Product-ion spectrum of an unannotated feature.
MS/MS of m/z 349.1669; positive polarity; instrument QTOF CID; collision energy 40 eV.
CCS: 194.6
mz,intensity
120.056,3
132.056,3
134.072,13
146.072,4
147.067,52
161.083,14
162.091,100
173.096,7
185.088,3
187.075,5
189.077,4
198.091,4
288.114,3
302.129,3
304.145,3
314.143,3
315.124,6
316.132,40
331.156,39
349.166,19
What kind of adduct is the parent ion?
[M+H]+
Exact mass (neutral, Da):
348.1586
What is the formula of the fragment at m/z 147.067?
C7H7N4+
Detected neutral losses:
H2O (water) to 331.156
Predicted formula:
C20H20N4O2
Structure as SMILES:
Cc1ccc(C)c2c(C)c(C(=O)NCc3nc4ccncc4n3C)oc12
Which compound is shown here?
3,4,7-trimethyl-N-({3-methyl-3H-imidazo[4,5-c]pyridin-2-yl}methyl)-1-benzofuran-2-carboxamide
